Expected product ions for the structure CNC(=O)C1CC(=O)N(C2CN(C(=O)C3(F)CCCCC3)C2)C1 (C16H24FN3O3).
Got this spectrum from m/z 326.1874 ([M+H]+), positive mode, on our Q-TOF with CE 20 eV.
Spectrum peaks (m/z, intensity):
- HIGH: 326.1878; 181.0976; 306.1819
- MID: 199.1083; 184.1137; 155.0823; 169.0977
Ion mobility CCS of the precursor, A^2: 174.8
